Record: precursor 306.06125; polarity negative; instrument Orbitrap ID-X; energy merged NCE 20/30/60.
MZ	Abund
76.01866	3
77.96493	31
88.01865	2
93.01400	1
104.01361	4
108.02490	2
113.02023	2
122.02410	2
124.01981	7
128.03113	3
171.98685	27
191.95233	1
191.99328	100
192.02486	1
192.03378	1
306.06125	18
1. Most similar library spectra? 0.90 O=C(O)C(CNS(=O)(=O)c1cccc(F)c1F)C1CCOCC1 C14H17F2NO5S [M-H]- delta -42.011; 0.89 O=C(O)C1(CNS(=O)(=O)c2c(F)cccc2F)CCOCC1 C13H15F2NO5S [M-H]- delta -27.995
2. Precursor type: [M-H]-
3. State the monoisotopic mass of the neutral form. 307.0690
4. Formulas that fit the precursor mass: C12H15F2NO4S (-1.5 ppm), C9H10N9O2P (-3.2 ppm), C7H19ClN3O6P (-4.8 ppm); 25 CHNOPSFCl formulas within 5 ppm
5. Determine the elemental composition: C12H15F2NO4S
6. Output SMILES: CCC(C)(CNS(=O)(=O)c1ccc(F)cc1F)C(=O)O
